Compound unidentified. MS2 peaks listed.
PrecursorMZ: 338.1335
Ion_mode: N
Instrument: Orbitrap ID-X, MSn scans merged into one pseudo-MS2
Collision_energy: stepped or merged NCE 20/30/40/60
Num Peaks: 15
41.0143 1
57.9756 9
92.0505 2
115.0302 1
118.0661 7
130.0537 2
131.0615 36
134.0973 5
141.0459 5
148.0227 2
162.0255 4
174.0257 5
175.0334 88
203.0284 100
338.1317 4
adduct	[M-H]-
formula	C19H21N3OS
groups	amide; thioether; benzene ring; imidazole
smiles	Cc1cccc2[nH]c(SCC(=O)N(c3ccccc3)C(C)C)nc12
